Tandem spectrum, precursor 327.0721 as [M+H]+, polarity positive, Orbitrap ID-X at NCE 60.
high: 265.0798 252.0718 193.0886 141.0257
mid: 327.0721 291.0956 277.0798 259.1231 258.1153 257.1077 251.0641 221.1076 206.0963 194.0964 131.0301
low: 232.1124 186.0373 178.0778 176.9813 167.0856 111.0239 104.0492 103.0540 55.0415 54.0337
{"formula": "C18H15ClN2S", "name": "6-Chloro-2,3-diphenyl-6,7-dihydro-5H-imidazo[2,1-b][1,3]thiazine", "smiles": "ClC1CSc2nc(-c3ccccc3)c(-c3ccccc3)n2C1"}
